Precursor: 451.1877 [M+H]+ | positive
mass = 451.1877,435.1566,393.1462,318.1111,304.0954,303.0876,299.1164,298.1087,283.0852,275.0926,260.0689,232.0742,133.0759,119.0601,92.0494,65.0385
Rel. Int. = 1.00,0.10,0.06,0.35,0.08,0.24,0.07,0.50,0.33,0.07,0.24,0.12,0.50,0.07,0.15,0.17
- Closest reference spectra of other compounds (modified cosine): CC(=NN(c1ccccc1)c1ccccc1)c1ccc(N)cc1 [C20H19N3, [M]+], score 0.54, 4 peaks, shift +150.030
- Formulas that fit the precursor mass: C26H22N6O2 (0.0 ppm), C11H29ClFN10O4P (+4.6 ppm), C20H27ClN6O4 (+4.9 ppm); 115 CHNOPSFCl formulas within 5 ppm
- MolecularFormula: C26H22N6O2
- Detected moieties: methoxy; benzene ring; imidazole
- Compound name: 1-(3,5-dimethoxyphenyl)-3-(1-methyl-1H-benzimidazol-2-yl)-1H-pyrrolo[2,3-b]quinoxalin-2-amine
- Which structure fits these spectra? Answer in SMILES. COc1cc(OC)cc(-n2c(N)c(-c3nc4ccccc4n3C)c3nc4ccccc4nc32)c1
- Instrument: Orbitrap ID-X, MSn scans merged into one pseudo-MS2
- CE: stepped or merged NCE 20/40/60
